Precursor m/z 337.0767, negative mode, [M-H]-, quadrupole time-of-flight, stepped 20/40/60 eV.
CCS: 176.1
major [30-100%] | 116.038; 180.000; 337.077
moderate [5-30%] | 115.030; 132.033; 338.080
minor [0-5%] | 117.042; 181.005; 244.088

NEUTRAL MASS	338.0837
PRECURSOR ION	C17H13N4O2S-
FRAGMENTS	180.000 C7H4N2O2S-, 116.038 C7H4N2-, 115.030 C7H3N2-
FORMULA	C17H14N4O2S
RDBE	13
GROUPS	sulfonamide; benzene ring; pyridine
SMILES	CN(c1ccc2ccccc2n1)S(=O)(=O)c1c[nH]c2ncccc12
